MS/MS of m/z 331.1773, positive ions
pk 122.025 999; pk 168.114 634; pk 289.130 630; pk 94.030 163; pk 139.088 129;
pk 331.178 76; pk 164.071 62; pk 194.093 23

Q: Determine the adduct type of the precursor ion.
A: [M+H]+
Q: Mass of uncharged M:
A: 330.1692
Q: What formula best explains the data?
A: C17H22N4O3
Q: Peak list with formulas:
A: 289.130 C14H17N4O3+; 168.114 C8H14N3O+; 164.071 C9H10NO2+; 139.088 C7H11N2O+; 122.025 C6H4NO2+; 94.030 C5H4NO+
Q: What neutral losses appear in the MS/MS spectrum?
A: C3H6 (propene) to 289.130
Q: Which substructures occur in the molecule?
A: amide; pyridine; piperidine
Q: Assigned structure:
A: Cc1noc(C2CCCN(C(=O)c3ccc(OC(C)C)nc3)C2)n1
Q: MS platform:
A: Bruker timsTOF Pro 2
Q: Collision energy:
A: stepped 20/40/60 eV
Q: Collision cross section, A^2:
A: 181.8
